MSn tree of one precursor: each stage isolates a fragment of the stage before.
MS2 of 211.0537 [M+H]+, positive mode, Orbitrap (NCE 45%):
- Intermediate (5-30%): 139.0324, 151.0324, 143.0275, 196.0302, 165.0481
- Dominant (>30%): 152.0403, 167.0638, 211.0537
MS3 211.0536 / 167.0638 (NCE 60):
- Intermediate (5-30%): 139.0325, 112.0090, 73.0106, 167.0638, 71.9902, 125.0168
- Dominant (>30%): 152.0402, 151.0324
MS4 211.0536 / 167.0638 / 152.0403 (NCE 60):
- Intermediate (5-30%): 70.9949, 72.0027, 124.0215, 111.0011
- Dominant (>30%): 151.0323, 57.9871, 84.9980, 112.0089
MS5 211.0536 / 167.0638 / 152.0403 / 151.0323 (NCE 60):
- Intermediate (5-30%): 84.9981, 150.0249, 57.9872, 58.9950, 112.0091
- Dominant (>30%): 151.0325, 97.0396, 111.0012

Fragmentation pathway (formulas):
C9H11N2O2S+, minus CO2 gives C8H11N2S+, minus CH3 gives C7H8N2S+, minus H gives C7H7N2S+
Neutral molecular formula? C9H10N2O2S. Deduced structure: CCc1nc2sc(C)cn2c1C(=O)O.
